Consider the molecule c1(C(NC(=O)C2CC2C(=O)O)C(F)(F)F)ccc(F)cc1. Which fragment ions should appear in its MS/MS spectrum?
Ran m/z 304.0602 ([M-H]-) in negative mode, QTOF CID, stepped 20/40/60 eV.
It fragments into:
30-100% at m/z 160.0203 / 180.0266 / 216.0468 / 220.0579 / 244.0411 / 284.0537 / 304.0601.
5-30% at m/z 190.0307 / 200.0516 / 240.0639 / 260.0702 / 264.0472.
Collision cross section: 170.6
